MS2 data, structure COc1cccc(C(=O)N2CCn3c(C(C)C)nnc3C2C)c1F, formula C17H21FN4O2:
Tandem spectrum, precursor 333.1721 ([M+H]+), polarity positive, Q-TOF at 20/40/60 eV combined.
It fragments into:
mz;I %;label
95.0293;8;C6H4F+
122.0718;10;C6H8N3+
123.0791;10;
125.0400;11;C7H6FO+
138.1031;32;C7H12N3+
153.0352;62;C8H6FO2+
333.1730;100;C17H22FN4O2+
